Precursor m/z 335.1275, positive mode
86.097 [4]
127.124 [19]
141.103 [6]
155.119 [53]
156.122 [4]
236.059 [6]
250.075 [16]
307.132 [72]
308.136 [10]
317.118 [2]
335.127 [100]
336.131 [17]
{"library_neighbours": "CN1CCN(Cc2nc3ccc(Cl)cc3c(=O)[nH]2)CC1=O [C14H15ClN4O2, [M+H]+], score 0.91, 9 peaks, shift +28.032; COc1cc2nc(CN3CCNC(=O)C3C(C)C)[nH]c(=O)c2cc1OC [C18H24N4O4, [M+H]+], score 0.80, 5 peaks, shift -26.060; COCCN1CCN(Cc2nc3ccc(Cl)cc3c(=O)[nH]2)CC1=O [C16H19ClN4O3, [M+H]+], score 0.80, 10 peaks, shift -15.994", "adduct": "[M+H]+", "formula": "C16H19ClN4O2", "smiles": "CC(C)N1CCN(Cc2nc3ccc(Cl)cc3c(=O)[nH]2)CC1=O", "instrument": "Bruker timsTOF Pro 2", "collision_energy": "20 eV", "ccs": "180.8"}
